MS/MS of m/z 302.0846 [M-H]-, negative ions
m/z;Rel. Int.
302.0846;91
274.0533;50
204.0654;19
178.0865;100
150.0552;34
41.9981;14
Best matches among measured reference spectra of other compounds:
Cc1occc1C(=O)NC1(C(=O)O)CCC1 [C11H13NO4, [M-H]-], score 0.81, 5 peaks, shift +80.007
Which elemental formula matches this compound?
C16H17NO3S
What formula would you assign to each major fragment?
274.0533 C14H12NO3S-, 204.0654 C11H10NO3-, 178.0865 C10H12NO2-, 150.0552 C8H8NO2-, 41.9981 CNO-
Suggested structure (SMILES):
c1cccc2c1C(O)(CNC(=O)Cc1cccs1)CCO2
MS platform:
Orbitrap ID-X
Energy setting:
NCE 20
